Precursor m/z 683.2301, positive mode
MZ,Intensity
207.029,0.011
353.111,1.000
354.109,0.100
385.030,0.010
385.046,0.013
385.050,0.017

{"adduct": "[2M+Na]+", "neutral_mass": "330.1216", "formula": "C17H18N2O5", "smiles": "O=C(O)CC1CN(C(=O)Cc2coc(-c3ccccc3)n2)CCO1", "instrument": "Bruker timsTOF Pro 2", "collision_energy": "20/40/60 eV combined", "ccs": "243.2"}
